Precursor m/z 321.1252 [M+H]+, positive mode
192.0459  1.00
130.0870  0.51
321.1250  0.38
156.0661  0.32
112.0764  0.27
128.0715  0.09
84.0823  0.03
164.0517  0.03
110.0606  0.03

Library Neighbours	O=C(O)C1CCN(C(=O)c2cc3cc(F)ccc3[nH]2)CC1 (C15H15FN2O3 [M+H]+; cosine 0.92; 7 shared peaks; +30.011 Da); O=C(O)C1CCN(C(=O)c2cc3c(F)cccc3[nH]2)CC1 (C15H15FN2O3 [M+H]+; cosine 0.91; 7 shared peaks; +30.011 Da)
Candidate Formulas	C16H17FN2O4 (+2.2 ppm), C15H22ClFO4 (-3.6 ppm), C12H23ClF2O5 (-7.1 ppm); 59 CHNOPSFCl formulas within 10 ppm
Formula	C16H17FN2O4
Smiles	COc1ccc(F)c2[nH]c(C(=O)N3CCC(C(=O)O)CC3)cc12
Instrument	Bruker timsTOF Pro 2
Collision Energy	20 eV
Ccs	175.5
